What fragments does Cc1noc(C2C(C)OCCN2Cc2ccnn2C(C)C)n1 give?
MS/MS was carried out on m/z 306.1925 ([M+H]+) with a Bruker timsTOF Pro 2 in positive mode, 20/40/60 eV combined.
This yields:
'123.0921','100' (C7H11N2+)
'81.0449','62' (C4H5N2+)
'99.0681','37'
'180.1137','31' (C9H14N3O+)
'222.1608','30' (C12H20N3O+)
'84.0446','11' (C4H6NO+)
'306.1933','9' (C15H24N5O2+)
'112.0761','8' (C6H10NO+)
'69.0450','6' (C3H5N2+)
'196.1086','6' (C9H14N3O2+)
'109.0763','5' (C6H9N2+)
'98.0604','4' (C5H8NO+)
'119.0609','2' (C7H7N2+)
'155.0816','2' (C7H11N2O2+)
CCS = 167.3
